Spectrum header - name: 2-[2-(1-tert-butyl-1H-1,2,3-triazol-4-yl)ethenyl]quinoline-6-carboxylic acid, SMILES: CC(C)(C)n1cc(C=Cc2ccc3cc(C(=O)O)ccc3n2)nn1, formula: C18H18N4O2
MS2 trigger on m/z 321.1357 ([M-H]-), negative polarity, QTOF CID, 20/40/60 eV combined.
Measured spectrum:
321.1361 100 C18H17N4O2-
277.1460 92 C17H17N4-
192.0698 87
249.1400 36
191.0619 9
236.0592 5
248.1322 4
